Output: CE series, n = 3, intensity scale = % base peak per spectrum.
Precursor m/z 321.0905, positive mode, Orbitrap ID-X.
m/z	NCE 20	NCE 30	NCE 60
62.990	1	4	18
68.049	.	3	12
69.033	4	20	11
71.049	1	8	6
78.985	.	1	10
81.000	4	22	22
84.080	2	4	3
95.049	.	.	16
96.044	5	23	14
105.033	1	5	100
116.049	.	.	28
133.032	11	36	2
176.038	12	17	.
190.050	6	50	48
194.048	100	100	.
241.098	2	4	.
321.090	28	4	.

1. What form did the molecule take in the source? [M+H]+
2. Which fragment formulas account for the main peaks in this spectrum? 176.038 C6H10NO3S+, 133.032 C5H9O2S+, 116.049 C8H6N+, 96.044 C5H6NO+, 81.000 CH5O2S+, 78.985 CH3O2S+, 69.033 C4H5O+, 68.049 C4H6N+
3. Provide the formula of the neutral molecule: C15H16N2O4S
4. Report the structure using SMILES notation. CS(=O)(=O)C1CCN(C(=O)c2cc(-c3ccccc3)on2)C1
